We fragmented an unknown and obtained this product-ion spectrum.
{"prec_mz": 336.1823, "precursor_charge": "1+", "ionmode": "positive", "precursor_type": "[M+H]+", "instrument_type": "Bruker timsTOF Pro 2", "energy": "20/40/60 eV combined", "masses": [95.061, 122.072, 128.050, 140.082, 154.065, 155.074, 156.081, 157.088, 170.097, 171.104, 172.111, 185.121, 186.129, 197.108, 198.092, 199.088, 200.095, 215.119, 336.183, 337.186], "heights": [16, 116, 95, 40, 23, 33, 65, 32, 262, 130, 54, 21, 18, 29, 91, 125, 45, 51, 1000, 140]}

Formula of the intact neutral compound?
C19H21N5O
Anyone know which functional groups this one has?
amide, benzene ring, pyridine
What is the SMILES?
CC(C)c1cc(C(=O)NC2CCc3ncnn3C2)c2ccccc2n1
Compound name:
2-(propan-2-yl)-N-{5H,6H,7H,8H-[1,2,4]triazolo[1,5-a]pyridin-6-yl}quinoline-4-carboxamide
